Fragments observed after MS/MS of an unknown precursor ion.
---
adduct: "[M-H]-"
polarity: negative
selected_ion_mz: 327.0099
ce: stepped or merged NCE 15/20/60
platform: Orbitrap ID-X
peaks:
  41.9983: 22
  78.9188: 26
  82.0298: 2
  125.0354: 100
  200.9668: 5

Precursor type [M-H]-; M(neutral) = 327.0099 + 1.0073 = 328.0172 Da.
The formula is C11H13BrN4O3 (+0.2 ppm, RDBE 7).
Diagnostic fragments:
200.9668 C6H6BrN2O-, loss of C5H6N2O2
125.0354 C5H5N2O2-, loss of C6H7BrN2O
78.9188 Br-, loss of C11H12N4O3; bromide
41.9983 CNO-, loss of C10H12BrN3O2; cyanate
Structural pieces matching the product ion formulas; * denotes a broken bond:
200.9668 *Nc1cc(Br)cn(C)c1=O
125.0354 *C(=O)NC1(C(N)=O)CC1
Compound: 1-{[(5-bromo-1-methyl-2-oxo-1,2-dihydropyridin-3-yl)carbamoyl]amino}cyclopropane-1-carboxamide. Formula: C11H13BrN4O3. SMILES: Cn1cc(Br)cc(NC(=O)NC2(C(N)=O)CC2)c1=O.
